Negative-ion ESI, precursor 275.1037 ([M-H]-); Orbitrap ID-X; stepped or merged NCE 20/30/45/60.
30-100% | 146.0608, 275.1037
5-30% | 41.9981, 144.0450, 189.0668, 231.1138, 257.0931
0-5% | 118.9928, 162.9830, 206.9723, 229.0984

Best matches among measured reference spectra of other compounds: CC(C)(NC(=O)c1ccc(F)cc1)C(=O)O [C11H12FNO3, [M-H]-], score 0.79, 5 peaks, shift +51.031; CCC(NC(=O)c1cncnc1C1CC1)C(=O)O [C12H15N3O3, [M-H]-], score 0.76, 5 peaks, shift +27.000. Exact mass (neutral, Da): 276.1110. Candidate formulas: C14H16N2O4 (-0.1 ppm), C12H18F2N2OS (+0.7 ppm), C10H20F3O3P (+2.8 ppm), C9H16F4N2O3 (+4.6 ppm), C15H12N6 (-5.0 ppm); 14 CHNOPSFCl formulas within 5 ppm. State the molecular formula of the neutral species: C14H16N2O4. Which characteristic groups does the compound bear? carboxylic acid; amide; lactam; benzene ring. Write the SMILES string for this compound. O=C(O)CCCNC(=O)c1ccc2c(c1)CCC(=O)N2.
